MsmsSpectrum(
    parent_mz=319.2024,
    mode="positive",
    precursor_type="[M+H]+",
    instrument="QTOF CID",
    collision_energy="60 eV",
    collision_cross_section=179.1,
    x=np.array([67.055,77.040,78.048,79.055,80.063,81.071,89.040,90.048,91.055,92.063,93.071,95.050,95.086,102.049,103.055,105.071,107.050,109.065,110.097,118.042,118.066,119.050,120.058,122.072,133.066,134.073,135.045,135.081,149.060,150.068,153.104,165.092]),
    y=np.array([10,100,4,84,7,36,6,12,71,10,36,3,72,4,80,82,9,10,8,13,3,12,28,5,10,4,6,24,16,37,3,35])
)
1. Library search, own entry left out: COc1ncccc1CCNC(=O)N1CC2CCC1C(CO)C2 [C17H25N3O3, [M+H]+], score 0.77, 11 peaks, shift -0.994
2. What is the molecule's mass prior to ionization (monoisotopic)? 318.1943
3. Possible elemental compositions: C11H26N8OS (+0.3 ppm), C18H26N2O3 (+2.5 ppm), C15H30N2O3S (-8.1 ppm), C13H24F2N6O (-8.9 ppm); 17 CHNOPSFCl formulas within 10 ppm
4. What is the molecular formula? C18H26N2O3
5. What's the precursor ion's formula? C18H27N2O3+
6. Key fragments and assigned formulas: 105.071 C8H9+; 103.055 C8H7+; 95.086 C7H11+; 79.055 C6H7+; 77.040 C6H5+
7. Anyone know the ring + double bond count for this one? 7
8. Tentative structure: COc1ccc(CCNC(=O)N2CCC3(CCC3)C2)c(OC)c1
